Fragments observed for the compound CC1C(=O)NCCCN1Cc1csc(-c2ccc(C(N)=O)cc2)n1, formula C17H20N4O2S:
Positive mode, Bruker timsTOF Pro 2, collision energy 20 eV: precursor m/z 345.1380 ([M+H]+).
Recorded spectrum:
strong (>30%): 217.044 [C11H9N2OS+] 246.070 [C12H12N3OS+] 260.085 [C13H14N3OS+] 317.144 [C16H21N4OS+]
medium (5-30%): 84.082 [C5H10N+] 234.071 [C11H12N3OS+] 274.102 [C14H16N3OS+] 345.139 [C17H21N4O2S+]
CCS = 183.5
